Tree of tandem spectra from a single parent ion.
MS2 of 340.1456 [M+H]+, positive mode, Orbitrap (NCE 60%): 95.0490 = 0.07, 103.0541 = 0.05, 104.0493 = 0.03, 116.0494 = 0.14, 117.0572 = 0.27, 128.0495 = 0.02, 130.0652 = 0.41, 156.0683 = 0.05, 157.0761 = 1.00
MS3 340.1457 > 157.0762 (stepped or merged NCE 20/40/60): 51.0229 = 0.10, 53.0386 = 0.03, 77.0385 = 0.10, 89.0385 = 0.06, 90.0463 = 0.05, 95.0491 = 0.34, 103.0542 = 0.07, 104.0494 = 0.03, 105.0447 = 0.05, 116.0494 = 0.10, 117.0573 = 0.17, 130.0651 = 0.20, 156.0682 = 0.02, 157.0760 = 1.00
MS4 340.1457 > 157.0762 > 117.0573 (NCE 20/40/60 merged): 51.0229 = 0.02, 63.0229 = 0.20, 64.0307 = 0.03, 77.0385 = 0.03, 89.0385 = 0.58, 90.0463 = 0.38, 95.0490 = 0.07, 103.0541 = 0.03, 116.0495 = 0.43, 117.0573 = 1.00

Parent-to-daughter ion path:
C19H19FN3O2+ -(C9H10FNO2)-> C10H9N2+ -(C2H2N)-> C8H7N+
Chemical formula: C19H18FN3O2. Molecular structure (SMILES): COc1cccc(C(=O)N(C)Cc2ccn(-c3ccccc3)n2)c1F.
